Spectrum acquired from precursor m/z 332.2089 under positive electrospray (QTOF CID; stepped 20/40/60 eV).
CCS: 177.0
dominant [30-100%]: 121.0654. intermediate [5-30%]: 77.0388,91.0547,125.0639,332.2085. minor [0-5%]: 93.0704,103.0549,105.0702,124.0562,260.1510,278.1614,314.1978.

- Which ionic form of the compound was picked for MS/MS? [M+H]+
- What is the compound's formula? C17H25N5O2
- Functional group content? alcohol; aniline nitrogen; benzene ring; morpholine
- Give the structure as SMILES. CCC1CN(c2nnnn2Cc2cccc(CO)c2)CC(CC)O1
